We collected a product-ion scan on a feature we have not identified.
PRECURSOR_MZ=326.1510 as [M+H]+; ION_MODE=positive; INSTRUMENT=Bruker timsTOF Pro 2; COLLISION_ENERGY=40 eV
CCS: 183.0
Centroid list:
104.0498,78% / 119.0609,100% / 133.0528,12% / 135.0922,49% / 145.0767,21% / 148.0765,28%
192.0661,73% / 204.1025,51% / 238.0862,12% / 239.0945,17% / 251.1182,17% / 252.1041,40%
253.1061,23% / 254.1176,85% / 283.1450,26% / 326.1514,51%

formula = C18H19N3O3
smiles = Cc1cc2c(cc1OC)C1CC(c3cccnc3)(O2)N(C)C(=O)N1
name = 4-methoxy-5,10-dimethyl-9-(pyridin-3-yl)-8-oxa-10,12-diazatricyclo[7.3.1.0,2,7]trideca-2(7),3,5-trien-11-one
